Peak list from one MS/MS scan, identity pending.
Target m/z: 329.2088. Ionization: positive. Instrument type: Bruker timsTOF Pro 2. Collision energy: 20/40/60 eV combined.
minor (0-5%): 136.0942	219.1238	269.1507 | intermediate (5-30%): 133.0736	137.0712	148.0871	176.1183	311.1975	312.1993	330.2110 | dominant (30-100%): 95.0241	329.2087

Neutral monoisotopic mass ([M+H]+): 329.2088 - 1.0073 = 328.2015 Da
26 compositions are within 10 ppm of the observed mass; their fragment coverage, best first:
C17H24N6O +1.1 ppm, 75%
C14H25FN6O2 -2.4 ppm, 55%
C15H29N4O2P -3.9 ppm, 55%
C14H28N6OS -9.2 ppm, 55%
Top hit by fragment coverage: C17H24N6O [+1.1 ppm, RDBE 9]
Consistent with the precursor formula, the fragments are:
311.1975 C17H23N6+, loss of water (H2O)
269.1507 C14H17N6+, loss of C3H8O
219.1238 C11H15N4O+, loss of C6H10N2
176.1183 C10H14N3+, loss of C7H11N3O
148.0871 C8H10N3+, loss of C9H15N3O
137.0712 C7H9N2O+, loss of C10H16N4
95.0241 C4H3N2O+, loss of C13H22N4
Putative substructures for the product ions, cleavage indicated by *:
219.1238 *C(=O)Nc1ccc(N2CCN(C)CC2)cn1
176.1183 *c1ccc(N2CCN(C)CC2)cn1
137.0712 *C(=O)c1cnn(C(C)C)c1
95.0241 *C(=O)c1cnn(*)c1
We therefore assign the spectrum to CC(C)n1cc(C(=O)Nc2ccc(N3CCN(C)CC3)cn2)cn1, a compound of formula C17H24N6O.
